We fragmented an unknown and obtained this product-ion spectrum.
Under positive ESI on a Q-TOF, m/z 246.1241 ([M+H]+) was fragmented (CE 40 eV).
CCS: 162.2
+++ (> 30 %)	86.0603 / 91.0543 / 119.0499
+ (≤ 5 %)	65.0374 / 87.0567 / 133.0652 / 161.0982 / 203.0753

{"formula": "C13H15N3O2", "smiles": "N1CCOCC1c1noc(-c2cccc(C)c2)n1"}
